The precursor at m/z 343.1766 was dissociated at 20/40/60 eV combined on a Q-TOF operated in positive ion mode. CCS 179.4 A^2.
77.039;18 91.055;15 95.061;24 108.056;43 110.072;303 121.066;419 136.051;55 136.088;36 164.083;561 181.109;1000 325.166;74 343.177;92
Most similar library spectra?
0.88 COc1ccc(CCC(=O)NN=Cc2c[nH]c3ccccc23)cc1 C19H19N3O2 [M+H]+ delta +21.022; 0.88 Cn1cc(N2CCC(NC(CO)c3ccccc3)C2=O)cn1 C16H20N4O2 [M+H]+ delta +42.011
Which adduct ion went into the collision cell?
[M+H]+
Which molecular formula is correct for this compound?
C18H22N4O3
Lost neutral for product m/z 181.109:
C10H10O2
Which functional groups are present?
amide, lactam, methoxy, benzene ring, pyrazole
Can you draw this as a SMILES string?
COc1ccc(CCC(=O)NC2CCN(c3cnn(C)c3)C2=O)cc1
Which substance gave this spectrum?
3-(4-methoxyphenyl)-N-[1-(1-methyl-1H-pyrazol-4-yl)-2-oxopyrrolidin-3-yl]propanamide
